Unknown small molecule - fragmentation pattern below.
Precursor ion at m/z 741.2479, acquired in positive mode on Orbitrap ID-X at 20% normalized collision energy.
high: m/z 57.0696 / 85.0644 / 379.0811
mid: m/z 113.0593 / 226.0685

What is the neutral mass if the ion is [M+NH4]+? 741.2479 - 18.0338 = 723.2141 Da.
Only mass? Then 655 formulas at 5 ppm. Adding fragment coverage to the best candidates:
C38H31F2N5O8 0.0 ppm, 100%
C34H27F6N9O3 0.0 ppm, 100%
C35H34N9O5PS -0.1 ppm, 100%
C42H26FN9O3 -0.3 ppm, 100%
C34H36F3NO13 +0.3 ppm, 100%
The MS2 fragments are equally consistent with C34H36F3NO13 and with C38H31F2N5O8; C34H36F3NO13 is the formula (+0.3 ppm, RDBE 16).
Product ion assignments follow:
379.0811 C21H15O7+, loss of C13H25F3N2O6
226.0685 C8H11F3NO3+, loss of C26H29NO10
113.0593 C6H9O2+, loss of C28H31F3N2O11
85.0644 C5H9O+, loss of C29H31F3N2O12
57.0696 C4H9+, loss of C30H31F3N2O13; butyl cation
Result: Valrubicin | C34H36F3NO13 | CCCCC(=O)OCC(=O)C1(O)Cc2c(O)c3c(c(O)c2C(OC2CC(NC(=O)C(F)(F)F)C(O)C(C)O2)C1)C(=O)c1c(OC)cccc1C3=O
How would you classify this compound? Anthracyclines
